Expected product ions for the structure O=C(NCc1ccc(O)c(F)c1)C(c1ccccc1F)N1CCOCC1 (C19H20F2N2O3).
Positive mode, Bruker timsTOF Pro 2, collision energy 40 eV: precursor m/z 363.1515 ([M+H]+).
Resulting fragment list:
103.0550 3
109.0453 5 C7H6F+
123.0608 5
124.0564 9
125.0402 16 C7H6FO+
140.0508 4 C7H7FNO+
150.0718 4 C9H9FN+
194.0979 100 C11H13FNO+
219.0623 11
CCS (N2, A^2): 184.4
